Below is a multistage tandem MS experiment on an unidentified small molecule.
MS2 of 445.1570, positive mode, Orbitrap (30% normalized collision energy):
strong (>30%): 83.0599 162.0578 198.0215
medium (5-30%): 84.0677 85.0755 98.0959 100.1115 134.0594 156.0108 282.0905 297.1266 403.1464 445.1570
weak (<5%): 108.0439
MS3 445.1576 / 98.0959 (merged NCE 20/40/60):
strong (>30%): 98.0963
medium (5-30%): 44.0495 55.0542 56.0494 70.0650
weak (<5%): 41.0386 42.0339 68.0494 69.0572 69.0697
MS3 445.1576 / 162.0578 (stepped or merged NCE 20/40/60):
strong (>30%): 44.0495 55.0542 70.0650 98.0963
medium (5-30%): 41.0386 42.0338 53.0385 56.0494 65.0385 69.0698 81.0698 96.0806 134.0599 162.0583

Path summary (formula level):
C18H29N4O5S2+, minus C12H17N3O5S2 gives C6H12N+
C18H29N4O5S2+, minus C12H17N3O3S gives C6H12NO2S+
Adduct: [M+H]+
Formula: C18H28N4O5S2
Smiles: CC(=O)Nc1ccc(S(=O)(=O)N2CCN(S(=O)(=O)N3CCCCCC3)CC2)cc1
